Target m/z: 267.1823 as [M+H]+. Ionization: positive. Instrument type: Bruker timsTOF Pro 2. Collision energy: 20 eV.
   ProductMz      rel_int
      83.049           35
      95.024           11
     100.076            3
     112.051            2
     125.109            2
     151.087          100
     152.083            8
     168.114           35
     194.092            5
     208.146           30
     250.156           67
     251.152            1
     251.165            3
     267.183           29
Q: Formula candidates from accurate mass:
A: C13H22N4O2 (+2.8 ppm), C11H27N2O3P (-3.4 ppm), C12H27ClN2O2 (-4.1 ppm), C8H23ClN8 (+6.0 ppm), C12H26O6 (+7.8 ppm); 7 CHNOPSFCl formulas within 10 ppm
Q: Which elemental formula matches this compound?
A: C13H22N4O2
Q: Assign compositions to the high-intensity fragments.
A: 250.156 C13H20N3O2+; 208.146 C11H18N3O+; 194.092 C9H12N3O2+; 168.114 C8H14N3O+; 152.083 C7H10N3O+; 151.087 C8H11N2O+; 95.024 C4H3N2O+; 83.049 C5H7O+
Q: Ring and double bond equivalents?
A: 5
Q: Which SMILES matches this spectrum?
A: CC(C)Cn1cc(C(=O)NC(C)(C)CC(N)=O)cn1
